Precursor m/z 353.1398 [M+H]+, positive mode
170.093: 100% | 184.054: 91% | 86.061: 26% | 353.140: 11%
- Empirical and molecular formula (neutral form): C14H20N6O3S
- Label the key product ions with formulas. 184.054 C7H10N3OS+; 170.093 C7H12N3O2+; 86.061 C4H8NO+
- Which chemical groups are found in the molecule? alcohol, urea, pyrrolidine
- Enter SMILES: Cc1noc(C2CC(O)CN2C(=O)Nc2nnc(C(C)(C)C)s2)n1
- Instrument: Bruker timsTOF Pro 2
- Which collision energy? 20 eV
- Collision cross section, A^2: 184.7
